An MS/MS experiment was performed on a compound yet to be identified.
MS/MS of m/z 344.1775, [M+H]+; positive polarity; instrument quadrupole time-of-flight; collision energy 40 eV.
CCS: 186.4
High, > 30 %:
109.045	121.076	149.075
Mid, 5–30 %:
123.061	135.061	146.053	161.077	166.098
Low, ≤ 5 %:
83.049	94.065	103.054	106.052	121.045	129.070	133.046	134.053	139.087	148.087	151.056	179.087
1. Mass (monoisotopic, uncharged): 343.1696
2. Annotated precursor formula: C19H23FN3O2+
3. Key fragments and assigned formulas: 161.077 C11H10F+, 149.075 C10H10F+, 146.053 C10H7F+, 135.061 C9H8F+, 123.061 C8H8F+, 121.076 C7H9N2+, 121.045 C8H6F+, 109.045 C7H6F+
4. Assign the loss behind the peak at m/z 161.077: C8H13N3O2
5. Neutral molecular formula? C19H22FN3O2
6. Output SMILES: CN(C)c1ccnc(C(=O)NC2(c3cccc(F)c3)CCOCC2)c1
